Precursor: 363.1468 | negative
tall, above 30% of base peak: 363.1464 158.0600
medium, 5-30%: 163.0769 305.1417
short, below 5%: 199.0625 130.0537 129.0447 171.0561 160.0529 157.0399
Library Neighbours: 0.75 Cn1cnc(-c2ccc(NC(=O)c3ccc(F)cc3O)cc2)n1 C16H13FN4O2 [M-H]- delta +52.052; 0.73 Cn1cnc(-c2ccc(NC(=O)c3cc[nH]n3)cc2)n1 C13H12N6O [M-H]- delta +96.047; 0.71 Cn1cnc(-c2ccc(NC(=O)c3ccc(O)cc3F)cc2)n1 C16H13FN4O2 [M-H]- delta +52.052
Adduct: [M-H]-
Formula: C20H20N4O3
Fragments: 305.1417 C18H17N4O-; 163.0769 C10H11O2-; 158.0600 C10H8NO-
Smiles: CC1(C)Cc2cccc(OCC(=O)Nc3ccc(-c4nnc[nH]4)cc3)c2O1
Name: 2-[(2,2-dimethyl-2,3-dihydro-1-benzofuran-7-yl)oxy]-N-[4-(4H-1,2,4-triazol-3-yl)phenyl]acetamide
Instrument: Bruker timsTOF Pro 2
Collision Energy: 20/40/60 eV combined
Ccs: 188.6
